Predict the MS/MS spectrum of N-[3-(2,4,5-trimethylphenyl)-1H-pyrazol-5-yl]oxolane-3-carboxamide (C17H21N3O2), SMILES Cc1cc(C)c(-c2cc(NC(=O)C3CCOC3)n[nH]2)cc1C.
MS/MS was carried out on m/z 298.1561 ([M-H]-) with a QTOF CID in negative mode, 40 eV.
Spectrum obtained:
strong (>30%): 200.119 [C12H14N3-] 226.099 [C13H12N3O-]
medium (5-30%): 268.147 [C16H18N3O-]
weak (<5%): 212.119 [C13H14N3-] 280.144 [C17H18N3O-]
